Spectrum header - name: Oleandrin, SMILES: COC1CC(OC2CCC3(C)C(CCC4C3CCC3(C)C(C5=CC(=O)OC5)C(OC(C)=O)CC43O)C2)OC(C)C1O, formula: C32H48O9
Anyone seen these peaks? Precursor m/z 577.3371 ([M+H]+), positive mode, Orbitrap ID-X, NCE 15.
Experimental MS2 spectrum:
Intermediate, 5-30%: m/z 95.0489 [C6H7O+],355.2270 [C23H31O3+]
Dominant, >30%: m/z 113.0596 [C6H9O2+],145.0859 [C7H13O3+],69.0333 [C4H5O+],373.2383 [C23H33O4+]
